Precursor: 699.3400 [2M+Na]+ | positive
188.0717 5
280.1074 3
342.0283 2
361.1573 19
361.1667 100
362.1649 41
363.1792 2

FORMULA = C19H22N4O2
PRECURSOR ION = C38H44N8NaO4+
FRAGMENTS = 280.1074 C16H14N3O2+; 188.0717 C11H10NO2+
SMILES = c12cc(C(=O)N3CCCC(n4cccn4)C3)ccc1N(C(C)=O)CC2
INSTRUMENT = Bruker timsTOF Pro 2
COLLISION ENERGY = 60 eV
CCS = 258.5
